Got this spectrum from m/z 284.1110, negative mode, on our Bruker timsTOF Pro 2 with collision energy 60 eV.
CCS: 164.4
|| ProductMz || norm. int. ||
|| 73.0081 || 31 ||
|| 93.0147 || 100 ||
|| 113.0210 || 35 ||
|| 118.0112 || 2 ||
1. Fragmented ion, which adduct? [M-H]-
2. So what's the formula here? C14H17F2NO3
3. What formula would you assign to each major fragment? 113.0210 C6H3F2-; 93.0147 C6H2F-; 73.0081 C6H-
4. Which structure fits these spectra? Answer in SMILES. CCC(CC)(CNC(=O)c1cc(F)cc(F)c1)C(=O)O
5. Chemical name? 2-{[(3,5-difluorophenyl)formamido]methyl}-2-ethylbutanoic acid
